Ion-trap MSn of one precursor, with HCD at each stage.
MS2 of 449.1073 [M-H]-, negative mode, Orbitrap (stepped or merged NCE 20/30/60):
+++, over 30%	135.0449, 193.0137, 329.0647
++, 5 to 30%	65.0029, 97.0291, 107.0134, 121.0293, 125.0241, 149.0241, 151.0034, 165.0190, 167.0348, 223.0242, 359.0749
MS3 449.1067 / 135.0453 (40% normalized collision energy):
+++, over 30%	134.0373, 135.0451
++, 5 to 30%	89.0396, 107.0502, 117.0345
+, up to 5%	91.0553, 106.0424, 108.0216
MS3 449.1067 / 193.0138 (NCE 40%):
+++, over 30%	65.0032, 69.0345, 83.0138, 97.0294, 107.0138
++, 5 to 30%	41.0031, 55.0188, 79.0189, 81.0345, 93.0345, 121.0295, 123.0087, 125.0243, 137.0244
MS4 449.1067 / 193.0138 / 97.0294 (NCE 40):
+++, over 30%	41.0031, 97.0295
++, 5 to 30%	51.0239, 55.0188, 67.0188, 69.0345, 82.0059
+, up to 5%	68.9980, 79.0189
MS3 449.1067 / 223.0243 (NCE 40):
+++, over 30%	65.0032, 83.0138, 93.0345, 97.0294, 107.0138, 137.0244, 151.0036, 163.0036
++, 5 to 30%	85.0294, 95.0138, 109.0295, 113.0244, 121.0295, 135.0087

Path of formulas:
C21H21O11-, minus C13H14O9 gives C8H7O2-
C21H21O11-, minus C12H16O6 gives C9H5O5-, minus C4O3 gives C5H5O2-
C21H21O11-, minus C11H14O5 gives C10H7O6-
Q: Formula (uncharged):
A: C21H22O11
Q: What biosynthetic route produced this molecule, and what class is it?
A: Shikimates and Phenylpropanoids / Flavonoids
Q: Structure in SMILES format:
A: c12c(cc(O)c(C3OC(CO)C(O)C(O)C3O)c1O)OC(c1ccc(O)c(O)c1)CC2=O
Q: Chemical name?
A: 2-(3,4-dihydroxyphenyl)-5,7-dihydroxy-6-[3,4,5-trihydroxy-6-(hydroxymethyl)oxan-2-yl]-2,3-dihydrochromen-4-one
